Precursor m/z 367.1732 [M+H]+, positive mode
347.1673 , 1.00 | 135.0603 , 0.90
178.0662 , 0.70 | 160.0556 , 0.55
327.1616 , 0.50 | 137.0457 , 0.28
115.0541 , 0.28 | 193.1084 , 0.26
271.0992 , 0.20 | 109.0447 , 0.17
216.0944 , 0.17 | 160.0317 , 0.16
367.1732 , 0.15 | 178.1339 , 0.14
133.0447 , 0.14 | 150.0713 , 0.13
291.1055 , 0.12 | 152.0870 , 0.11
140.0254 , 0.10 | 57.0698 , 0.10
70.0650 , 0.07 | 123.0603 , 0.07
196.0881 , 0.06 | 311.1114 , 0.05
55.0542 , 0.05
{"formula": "C18H21F3N4O", "precursor_ion": "C18H22F3N4O+", "fragments": "347.1673 C18H21F2N4O+; 327.1616 C18H20FN4O+; 271.0992 C14H12FN4O+; 193.1084 C9H13N4O+; 178.0662 C10H9FNO+; 160.0556 C10H7FN+; 135.0603 C9H8F+; 115.0541 C9H7+", "neutral_losses": "FH (hydrogen fluoride) to 347.1673", "smiles": "n1(CC(C)C)ncc(NC(=O)N2CCc3cc(F)ccc3C2)c1C(F)F", "instrument": "Orbitrap ID-X, MSn scans merged into one pseudo-MS2", "collision_energy": "stepped or merged NCE 20/30/40/60"}
